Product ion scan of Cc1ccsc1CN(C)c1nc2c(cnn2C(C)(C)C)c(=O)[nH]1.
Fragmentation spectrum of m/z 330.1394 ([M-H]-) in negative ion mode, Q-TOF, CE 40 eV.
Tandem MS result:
163.049 13
164.058 46
191.093 4
220.121 100
232.121 6
258.046 6
274.078 4
330.140 4
